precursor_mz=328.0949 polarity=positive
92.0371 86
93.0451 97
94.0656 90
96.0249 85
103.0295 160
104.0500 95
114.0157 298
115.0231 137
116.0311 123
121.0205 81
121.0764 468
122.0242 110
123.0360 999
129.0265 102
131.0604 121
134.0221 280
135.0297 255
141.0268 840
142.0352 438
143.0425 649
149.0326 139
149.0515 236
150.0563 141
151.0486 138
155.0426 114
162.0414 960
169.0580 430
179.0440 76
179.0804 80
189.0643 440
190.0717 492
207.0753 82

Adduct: [M+H]+
Neutral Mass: 327.0864
Formula: C11H16F3N3O3S
Precursor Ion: C11H17F3N3O3S+
Fragments: 189.0643 C8H8F3N2+, 121.0764 C7H9N2+, 104.0500 C7H6N+
Smiles: CCNc1ncc(S(=O)(=O)N(C)CCO)cc1C(F)(F)F
Instrument: Bruker timsTOF Pro 2
Collision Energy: 60 eV
Ccs: 168.7
